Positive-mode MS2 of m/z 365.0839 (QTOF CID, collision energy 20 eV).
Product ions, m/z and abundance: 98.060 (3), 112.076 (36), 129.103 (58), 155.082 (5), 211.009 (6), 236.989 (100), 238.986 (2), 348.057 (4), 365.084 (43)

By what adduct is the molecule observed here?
[M+H]+
Elemental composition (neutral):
C16H17ClN4O2S
Functional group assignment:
amide; urea; pyridine; thiophene; aryl chloride
Tentative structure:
N(C(=O)N(C)C1CC(C(N)=O)C1)c1ccc(-c2ccc(Cl)s2)nc1
